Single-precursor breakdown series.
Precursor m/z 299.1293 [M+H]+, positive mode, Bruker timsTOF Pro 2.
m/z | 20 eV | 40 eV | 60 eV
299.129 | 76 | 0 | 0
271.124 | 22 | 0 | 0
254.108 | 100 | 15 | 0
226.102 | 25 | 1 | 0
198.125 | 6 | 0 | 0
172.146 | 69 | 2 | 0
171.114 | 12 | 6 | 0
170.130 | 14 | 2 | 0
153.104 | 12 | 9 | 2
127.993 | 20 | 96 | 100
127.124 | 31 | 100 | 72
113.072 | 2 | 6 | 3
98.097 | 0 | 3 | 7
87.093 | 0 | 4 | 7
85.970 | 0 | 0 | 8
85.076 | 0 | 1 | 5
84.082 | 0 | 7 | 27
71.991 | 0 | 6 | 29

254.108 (C10H16N5OS+) dominates at low energy and 127.993 (C3H2N3OS+) at high energy.
Which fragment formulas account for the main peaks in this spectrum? 254.108 C10H16N5OS+, 172.146 C8H18N3O+, 170.130 C8H16N3O+, 153.104 C8H13N2O+, 127.993 C3H2N3OS+, 127.124 C7H15N2+, 84.082 C5H10N+. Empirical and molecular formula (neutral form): C11H18N6O2S. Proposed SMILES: CC(C)(C(N)=O)N1CCN(C(=O)Nc2cnns2)CC1.
